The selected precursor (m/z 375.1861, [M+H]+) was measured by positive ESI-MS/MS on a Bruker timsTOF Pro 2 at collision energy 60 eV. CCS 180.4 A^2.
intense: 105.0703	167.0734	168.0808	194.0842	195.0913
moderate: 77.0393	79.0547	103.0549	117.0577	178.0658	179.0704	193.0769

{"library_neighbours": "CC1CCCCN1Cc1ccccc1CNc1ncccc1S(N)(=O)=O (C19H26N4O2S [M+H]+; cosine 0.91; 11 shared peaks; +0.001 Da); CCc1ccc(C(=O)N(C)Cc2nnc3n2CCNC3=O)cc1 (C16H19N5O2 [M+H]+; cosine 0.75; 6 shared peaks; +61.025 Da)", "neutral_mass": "374.1776", "formula": "C19H26N4O2S", "rdbe": "9", "smiles": "CC1CCCN(Cc2ccccc2CNc2ncccc2S(N)(=O)=O)C1"}
